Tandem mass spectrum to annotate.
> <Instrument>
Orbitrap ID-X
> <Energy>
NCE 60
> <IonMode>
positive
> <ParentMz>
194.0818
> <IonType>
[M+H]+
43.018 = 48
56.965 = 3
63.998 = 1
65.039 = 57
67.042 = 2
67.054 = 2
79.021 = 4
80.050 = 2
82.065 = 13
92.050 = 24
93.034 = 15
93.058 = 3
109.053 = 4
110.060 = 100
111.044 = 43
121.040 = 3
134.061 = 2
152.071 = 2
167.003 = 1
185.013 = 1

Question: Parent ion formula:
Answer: C10H12NO3+
Question: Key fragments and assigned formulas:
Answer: 110.060 C6H8NO+, 65.039 C5H5+, 43.018 C2H3O+
Question: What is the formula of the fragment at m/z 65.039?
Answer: C5H5+
Question: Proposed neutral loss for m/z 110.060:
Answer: C4H4O2
Question: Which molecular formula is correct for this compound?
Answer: C10H11NO3
Question: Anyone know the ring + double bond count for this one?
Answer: 6
Question: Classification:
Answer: Phenol esters
Question: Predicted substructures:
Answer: ester; amide; benzene ring
Question: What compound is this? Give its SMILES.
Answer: CC(=O)Nc1ccc(OC(C)=O)cc1
Question: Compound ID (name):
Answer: Diacetamate
